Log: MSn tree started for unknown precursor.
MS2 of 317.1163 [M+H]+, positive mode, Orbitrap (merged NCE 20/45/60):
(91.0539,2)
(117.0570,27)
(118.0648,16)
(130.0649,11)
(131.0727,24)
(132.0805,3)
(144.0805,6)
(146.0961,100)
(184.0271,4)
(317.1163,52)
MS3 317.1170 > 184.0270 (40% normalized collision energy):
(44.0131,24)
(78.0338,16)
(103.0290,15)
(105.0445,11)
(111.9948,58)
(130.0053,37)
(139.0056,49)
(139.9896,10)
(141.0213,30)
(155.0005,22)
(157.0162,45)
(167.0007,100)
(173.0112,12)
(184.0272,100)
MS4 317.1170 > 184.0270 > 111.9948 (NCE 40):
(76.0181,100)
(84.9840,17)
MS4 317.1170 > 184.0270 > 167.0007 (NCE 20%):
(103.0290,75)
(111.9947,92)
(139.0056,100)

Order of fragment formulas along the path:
C16H18ClN4O+ -(C9H11N)-> C7H7ClN3O+ -(C2H4N2O)-> C5H3ClN+
C16H18ClN4O+ -(C9H11N)-> C7H7ClN3O+ -(H3N)-> C7H4ClN2O+
Formula	C16H17ClN4O
Smiles	NC(=O)c1cnc(N2CCC(c3ccccn3)CC2)c(Cl)c1
